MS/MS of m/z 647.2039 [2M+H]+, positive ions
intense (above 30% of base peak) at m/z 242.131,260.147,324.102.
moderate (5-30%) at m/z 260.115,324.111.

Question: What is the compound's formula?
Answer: C16H18FNO3S
Question: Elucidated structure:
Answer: C(NS(=O)(=O)Cc1ccccc1F)C(O)Cc1ccccc1
Question: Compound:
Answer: 1-(2-fluorophenyl)-N-(2-hydroxy-3-phenylpropyl)methanesulfonamide
Question: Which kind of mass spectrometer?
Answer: Bruker timsTOF Pro 2
Question: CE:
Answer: 20/40 eV combined
Question: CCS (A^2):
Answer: 232.9
